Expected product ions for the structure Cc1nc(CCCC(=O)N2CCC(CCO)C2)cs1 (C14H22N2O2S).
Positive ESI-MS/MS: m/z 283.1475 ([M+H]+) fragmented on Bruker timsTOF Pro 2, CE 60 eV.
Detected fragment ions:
140.0533 100
112.0219 85
99.0267 17
70.9948 14
97.0110 8
82.0654 6
116.1074 5
85.0110 5
